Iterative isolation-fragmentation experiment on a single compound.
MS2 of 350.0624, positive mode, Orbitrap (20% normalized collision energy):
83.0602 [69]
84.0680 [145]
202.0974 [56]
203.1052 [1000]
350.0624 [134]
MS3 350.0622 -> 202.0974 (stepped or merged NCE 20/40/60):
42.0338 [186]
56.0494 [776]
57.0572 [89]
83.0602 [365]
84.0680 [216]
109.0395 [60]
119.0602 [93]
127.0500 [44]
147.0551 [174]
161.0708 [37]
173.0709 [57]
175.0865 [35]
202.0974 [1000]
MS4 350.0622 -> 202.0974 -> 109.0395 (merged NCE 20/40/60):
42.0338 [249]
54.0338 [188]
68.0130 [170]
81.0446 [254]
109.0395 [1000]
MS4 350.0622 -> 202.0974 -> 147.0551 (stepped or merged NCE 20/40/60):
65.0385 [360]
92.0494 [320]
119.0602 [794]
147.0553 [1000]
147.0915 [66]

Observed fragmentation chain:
C15H16N3O3S2+ -(C4H4O2S2)-> C11H12N3O+ -(C6H7N)-> C5H5N2O+
C15H16N3O3S2+ -(C4H4O2S2)-> C11H12N3O+ -(C3H5N)-> C8H7N2O+
{"adduct": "[M+H]+", "formula": "C15H15N3O3S2", "smiles": "Cc1c(NS(=O)(=O)c2cccs2)c(=O)n(-c2ccccc2)n1C"}
